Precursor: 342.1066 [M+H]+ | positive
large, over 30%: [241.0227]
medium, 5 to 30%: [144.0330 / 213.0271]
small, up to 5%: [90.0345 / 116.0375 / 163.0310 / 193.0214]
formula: C15H14F3N3O3
groups: amide, alcohol, benzene ring, piperidine, trifluoromethyl
smiles: O=C(c1ccc(-c2noc(C(F)(F)F)n2)cc1)N1CCCC(O)C1
instrument: Bruker timsTOF Pro 2
collision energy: 40 eV
ccs: 178.1
